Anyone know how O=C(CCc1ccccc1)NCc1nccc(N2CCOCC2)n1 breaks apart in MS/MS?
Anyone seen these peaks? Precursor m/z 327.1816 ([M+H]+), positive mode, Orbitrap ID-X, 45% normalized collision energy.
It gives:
Ion m/z | Intensity
327.1817 | 36
309.1714 | 155
218.1165 | 34
195.1242 | 1000
179.1055 | 120
178.0978 | 59
166.0976 | 25
105.0699 | 117
86.0600 | 63
